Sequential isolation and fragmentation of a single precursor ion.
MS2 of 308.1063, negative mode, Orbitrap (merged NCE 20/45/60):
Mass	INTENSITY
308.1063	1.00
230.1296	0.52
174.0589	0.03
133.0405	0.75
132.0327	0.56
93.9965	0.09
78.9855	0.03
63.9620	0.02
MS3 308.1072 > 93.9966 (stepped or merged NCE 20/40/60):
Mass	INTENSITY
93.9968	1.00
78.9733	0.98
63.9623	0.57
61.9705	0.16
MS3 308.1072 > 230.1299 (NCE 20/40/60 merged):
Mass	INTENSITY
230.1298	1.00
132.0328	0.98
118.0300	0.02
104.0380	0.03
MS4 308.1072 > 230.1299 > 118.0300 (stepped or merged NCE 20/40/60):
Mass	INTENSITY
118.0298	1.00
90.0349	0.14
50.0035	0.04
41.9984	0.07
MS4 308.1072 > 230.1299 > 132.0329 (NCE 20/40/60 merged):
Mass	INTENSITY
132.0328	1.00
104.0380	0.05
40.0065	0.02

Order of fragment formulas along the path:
C14H18N3O3S- -(C13H14N2O)-> CH4NO2S-
C14H18N3O3S- -(CH2O2S)-> C13H16N3O- -(C6H12N2)-> C7H4NO-
C14H18N3O3S- -(CH2O2S)-> C13H16N3O- -(C6H12N)-> C7H4N2O-
Adduct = [M-H]-
Formula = C14H19N3O3S
Smiles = CS(=O)(=O)N1CCC(CNc2nc3ccccc3o2)CC1
